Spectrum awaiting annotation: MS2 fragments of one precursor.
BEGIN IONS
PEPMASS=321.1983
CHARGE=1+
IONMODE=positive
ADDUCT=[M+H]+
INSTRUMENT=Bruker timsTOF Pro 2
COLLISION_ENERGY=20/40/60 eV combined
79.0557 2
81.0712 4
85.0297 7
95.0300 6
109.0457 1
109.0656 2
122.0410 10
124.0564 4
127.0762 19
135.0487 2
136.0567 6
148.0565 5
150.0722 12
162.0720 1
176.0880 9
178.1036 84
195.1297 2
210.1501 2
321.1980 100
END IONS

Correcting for [M+H]+, the parent compound comes out at 321.1983 - 1.0073 = 320.1910 Da.
Candidates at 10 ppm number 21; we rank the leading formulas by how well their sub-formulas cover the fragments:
C18H25FN2O2 +3.2 ppm, 93%
C13H28N4O3S +8.8 ppm, 67%
C16H33O2PS -8.9 ppm, 65%
No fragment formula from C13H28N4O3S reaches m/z 95.0300, yet C18H25FN2O2 explains it as C6H4F+.
C18H25FN2O2 was retained as the molecular formula: +3.2 ppm, RDBE 7, best fragment agreement.
Fragment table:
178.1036 C11H13FN+, loss of C7H13NO2
176.0880 C11H11FN+, loss of C7H15NO2
150.0722 C9H9FN+, loss of C9H17NO2
148.0565 C9H7FN+, loss of C9H19NO2
136.0567 C8H7FN+, loss of C10H19NO2
127.0762 C7H11O2+, loss of C11H15FN2
122.0410 C7H5FN+, loss of C11H21NO2
95.0300 C6H4F+, loss of C12H22N2O2
85.0297 C4H5O2+, loss of C14H21FN2
Record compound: N-[1-(3-fluorophenyl)piperidin-3-yl]-3-(oxolan-2-yl)propanamide [C18H25FN2O2] O=C(CCC1CCCO1)NC1CCCN(c2cccc(F)c2)C1
